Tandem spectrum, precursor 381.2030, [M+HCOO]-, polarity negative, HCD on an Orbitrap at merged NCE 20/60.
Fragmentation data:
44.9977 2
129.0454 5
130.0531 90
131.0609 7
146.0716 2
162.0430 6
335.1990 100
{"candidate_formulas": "C13H29ClN6O2 (+2.2 ppm), C12H29N6O3P (+2.7 ppm), C19H29FN2S (+3.7 ppm), C19H24N6 (-4.3 ppm); 12 CHNOPSFCl formulas within 5 ppm", "formula": "C19H24N6", "smiles": "c12ccc(CNC3CCN(c4cc(CC)ncn4)CC3)cc1[nH]cn2"}
